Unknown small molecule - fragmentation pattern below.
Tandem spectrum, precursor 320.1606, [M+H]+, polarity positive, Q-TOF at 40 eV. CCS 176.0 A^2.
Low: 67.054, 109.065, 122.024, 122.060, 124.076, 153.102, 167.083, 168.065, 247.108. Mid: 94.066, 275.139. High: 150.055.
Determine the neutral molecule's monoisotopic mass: 319.1532
Q: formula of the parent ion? C16H22N3O4+
Top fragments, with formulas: 275.139 C15H19N2O3+, 150.055 C8H8NO2+, 94.066 C6H8N+
Which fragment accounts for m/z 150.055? C8H8NO2+
Which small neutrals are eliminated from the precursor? CH3NO (formamide (or NH3 + CO)) to 275.139
Composition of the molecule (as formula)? C16H21N3O4
Rings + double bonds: 8
Which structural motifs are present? amide, pyrrolidine
Which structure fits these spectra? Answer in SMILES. NC(=O)C12CCOCC1CN(C(=O)c1coc(C3CCC3)n1)C2
Which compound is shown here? (3aR,7aR)-2-(2-cyclobutyl-1,3-oxazole-4-carbonyl)-octahydropyrano[3,4-c]pyrrole-7a-carboxamide
